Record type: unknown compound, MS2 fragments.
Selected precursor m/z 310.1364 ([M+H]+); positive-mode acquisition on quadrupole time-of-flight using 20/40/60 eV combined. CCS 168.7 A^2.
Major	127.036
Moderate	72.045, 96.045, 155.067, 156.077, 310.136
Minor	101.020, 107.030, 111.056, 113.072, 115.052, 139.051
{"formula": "C15H17F2N3O2", "smiles": "CCC(NC(=O)NCc1cc(C)no1)c1cc(F)ccc1F"}
